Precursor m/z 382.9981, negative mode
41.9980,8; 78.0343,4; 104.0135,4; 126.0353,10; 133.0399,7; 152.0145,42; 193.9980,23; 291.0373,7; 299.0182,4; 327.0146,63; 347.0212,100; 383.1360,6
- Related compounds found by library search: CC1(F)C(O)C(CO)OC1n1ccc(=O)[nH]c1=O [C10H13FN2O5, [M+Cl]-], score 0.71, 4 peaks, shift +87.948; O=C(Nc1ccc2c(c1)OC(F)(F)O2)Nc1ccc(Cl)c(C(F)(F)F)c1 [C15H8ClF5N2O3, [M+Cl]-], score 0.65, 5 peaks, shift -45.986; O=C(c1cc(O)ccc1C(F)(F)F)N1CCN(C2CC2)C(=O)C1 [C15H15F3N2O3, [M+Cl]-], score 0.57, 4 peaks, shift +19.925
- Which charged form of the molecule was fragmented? [M+Cl]-
- Proposed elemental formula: C14H9ClF4N2O2
- Precursor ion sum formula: C14H9Cl2F4N2O2-
- Are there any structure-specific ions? 41.9980 = cyanate
- Which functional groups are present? phenol; urea; benzene ring; trifluoromethyl; aryl fluoride; aryl chloride
- SMILES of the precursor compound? C(=O)(Nc1ccc(Cl)c(C(F)(F)F)c1)Nc1ccc(O)cc1F
- MS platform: Orbitrap ID-X
- Energy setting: NCE 15/20/60 merged
